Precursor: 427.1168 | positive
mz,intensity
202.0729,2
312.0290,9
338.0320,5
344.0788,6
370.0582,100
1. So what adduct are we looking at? [M+H]+
2. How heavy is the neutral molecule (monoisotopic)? 426.1095
3. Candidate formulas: C21H19ClN4O4 (+0.1 ppm), C16H24FO10P (+1.0 ppm), C13H25F2O11P (-1.7 ppm), C22H14F4N4O (-2.0 ppm), C14H21ClF6N4S (+3.7 ppm); 136 CHNOPSFCl formulas within 5 ppm
4. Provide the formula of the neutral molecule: C21H19ClN4O4
5. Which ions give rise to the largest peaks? 370.0582 C18H13ClN3O4+, 344.0788 C17H15ClN3O3+, 338.0320 C17H9ClN3O3+
6. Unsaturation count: 14
7. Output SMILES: COc1cc2nccc(Oc3ccc(NC(=O)NC4CC4)c(Cl)c3)c2cc1C(N)=O
8. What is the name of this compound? Lenvatinib
9. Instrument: Orbitrap ID-X
10. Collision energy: NCE 45%
